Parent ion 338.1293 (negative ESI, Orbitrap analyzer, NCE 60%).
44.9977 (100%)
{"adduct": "[M+HCOO]-", "formula": "C13H19N5OS", "groups": "urea; pyrazole; thiazole", "smiles": "Cc1ncc(CNC(=O)NC(C)c2cnn(C)c2C)s1"}
